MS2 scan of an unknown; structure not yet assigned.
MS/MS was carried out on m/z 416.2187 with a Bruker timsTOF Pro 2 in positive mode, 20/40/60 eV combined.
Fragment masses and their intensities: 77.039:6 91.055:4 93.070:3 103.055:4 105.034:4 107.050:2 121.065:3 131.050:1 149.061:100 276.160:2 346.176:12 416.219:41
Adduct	[M+H]+
Formula	C22H29N3O5
Smiles	CCOC1(c2nc(C3CCCO3)no2)CCN(Cc2cccc3c2OCCO3)CC1
